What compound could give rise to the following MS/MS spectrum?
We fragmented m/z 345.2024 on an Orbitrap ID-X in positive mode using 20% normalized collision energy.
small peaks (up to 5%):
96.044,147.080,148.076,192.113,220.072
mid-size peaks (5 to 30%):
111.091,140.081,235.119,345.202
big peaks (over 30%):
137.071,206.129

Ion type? [M+H]+. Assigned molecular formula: C17H24N6O2. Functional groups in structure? amide, aniline nitrogen, pyrrolidine, pyrazole. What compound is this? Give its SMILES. Cc1nn(C)c(C)c1C(=O)N1CCC(Oc2ccc(N(C)C)nn2)C1.
